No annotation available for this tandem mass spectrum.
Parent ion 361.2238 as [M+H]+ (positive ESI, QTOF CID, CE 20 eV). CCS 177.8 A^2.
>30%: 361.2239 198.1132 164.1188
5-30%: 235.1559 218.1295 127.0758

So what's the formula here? C19H28N4O3
Functional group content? amide; aniline nitrogen; pyridine; piperazine
Give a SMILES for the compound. N1(C(=O)CCNC(=O)CCC2CCCO2)CCN(c2ccccn2)CC1
